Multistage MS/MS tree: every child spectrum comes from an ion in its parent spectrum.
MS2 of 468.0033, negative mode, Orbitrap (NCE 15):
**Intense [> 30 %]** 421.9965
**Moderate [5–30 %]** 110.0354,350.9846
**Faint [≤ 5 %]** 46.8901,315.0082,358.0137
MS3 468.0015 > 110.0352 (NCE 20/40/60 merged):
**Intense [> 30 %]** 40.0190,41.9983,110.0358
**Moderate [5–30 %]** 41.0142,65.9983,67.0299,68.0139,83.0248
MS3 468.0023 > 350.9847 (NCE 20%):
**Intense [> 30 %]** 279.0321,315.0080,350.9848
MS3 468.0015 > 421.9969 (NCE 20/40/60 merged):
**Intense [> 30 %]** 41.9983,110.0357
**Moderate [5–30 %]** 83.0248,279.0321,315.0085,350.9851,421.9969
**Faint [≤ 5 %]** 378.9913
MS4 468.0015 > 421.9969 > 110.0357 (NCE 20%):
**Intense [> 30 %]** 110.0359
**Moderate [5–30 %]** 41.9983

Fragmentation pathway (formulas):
C18H13Cl3N5O4- -(C14H9Cl3N2O3)-> C4H4N3O-
C18H13Cl3N5O4- -(CH8ClNO3)-> C17H5Cl2N4O-
C18H13Cl3N5O4- -(CH2O2)-> C17H11Cl3N5O2- -(C13H7Cl3N2O)-> C4H4N3O-
adduct: [M+HCOO]-
formula: C17H12Cl3N5O2
smiles: NC(=O)c1nnn(Cc2cc(Cl)c(C(=O)c3ccc(Cl)cc3)c(Cl)c2)c1N
name: Carboxyamidotriazole
